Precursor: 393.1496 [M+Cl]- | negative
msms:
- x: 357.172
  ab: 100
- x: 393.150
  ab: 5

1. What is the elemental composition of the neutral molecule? C22H22N4O
2. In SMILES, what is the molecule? Cc1cc(C#N)ccc1C(=O)N1CCC(Cc2nc3ccccc3[nH]2)CC1
3. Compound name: 4-{4-[(1H-1,3-benzodiazol-2-yl)methyl]piperidine-1-carbonyl}-3-methylbenzonitrile
4. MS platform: Orbitrap ID-X
5. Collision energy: 15% (normalized)
